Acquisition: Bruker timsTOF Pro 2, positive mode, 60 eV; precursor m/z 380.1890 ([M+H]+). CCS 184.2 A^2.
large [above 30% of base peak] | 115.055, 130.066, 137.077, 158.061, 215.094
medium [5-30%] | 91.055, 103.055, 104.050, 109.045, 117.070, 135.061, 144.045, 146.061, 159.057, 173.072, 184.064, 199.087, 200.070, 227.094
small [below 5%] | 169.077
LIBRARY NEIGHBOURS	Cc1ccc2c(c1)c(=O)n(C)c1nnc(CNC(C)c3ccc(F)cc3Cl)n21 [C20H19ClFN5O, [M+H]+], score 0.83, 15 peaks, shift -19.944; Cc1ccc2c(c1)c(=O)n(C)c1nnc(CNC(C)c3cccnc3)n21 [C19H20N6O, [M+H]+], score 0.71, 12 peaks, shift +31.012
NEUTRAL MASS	379.1808
CANDIDATE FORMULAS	C18H23F2N5O2 (-0.7 ppm), C21H22FN5O (+2.3 ppm), C12H26ClN9O3 (-7.9 ppm), C21H27F2NOS (+9.4 ppm); 61 CHNOPSFCl formulas within 10 ppm
FORMULA	C21H22FN5O
FRAGMENTS	227.094 C12H11N4O+; 215.094 C11H11N4O+; 200.070 C10H8N4O+; 137.077 C9H10F+; 135.061 C9H8F+; 117.070 C9H9+; 103.055 C8H7+; 91.055 C7H7+
DIAGNOSTIC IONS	109.045 = fluorobenzyl, 91.055 = benzyl/tropylium
SMILES	Cc1ccc2c(c1)c(=O)n(C)c1nnc(CNC(C)c3ccc(C)c(F)c3)n21
